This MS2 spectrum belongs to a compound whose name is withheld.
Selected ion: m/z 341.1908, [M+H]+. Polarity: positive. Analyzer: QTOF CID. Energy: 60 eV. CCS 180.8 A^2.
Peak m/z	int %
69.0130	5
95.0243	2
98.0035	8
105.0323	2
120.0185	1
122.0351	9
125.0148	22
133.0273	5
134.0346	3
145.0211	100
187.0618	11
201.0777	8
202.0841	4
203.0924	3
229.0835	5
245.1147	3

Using [M+H]+, the arithmetic 341.1908 - 1.0073 gives 340.1835 Da for M.
Considering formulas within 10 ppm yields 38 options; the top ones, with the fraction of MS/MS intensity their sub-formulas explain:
C14H29FN2O4S +0.9 ppm, 55%
C13H27F2N4O2P -1.3 ppm, 61%
C17H26ClFN4 +1.5 ppm, 78%
C15H22F2N6O +3.6 ppm, 86%
Assigned: C15H22F2N6O; ppm error +3.6; rings + double bonds 7.
Peak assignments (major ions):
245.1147 C11H13N6O+, loss of C4H10F2
229.0835 C10H9N6O+, loss of C5H14F2
145.0211 C5H3F2N2O+, loss of C10H20N4
125.0148 C5H2FN2O+, loss of C10H21FN4
Fragment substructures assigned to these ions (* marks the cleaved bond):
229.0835 *c1c(C(=O)Nc2nc(C(C)C)nn2C)cnn1*
145.0211 *C(=O)c1cnn(*)c1C(F)F
Taken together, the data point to CC(C)Cn1ncc(C(=O)Nc2nc(C(C)C)nn2C)c1C(F)F (C15H22F2N6O).
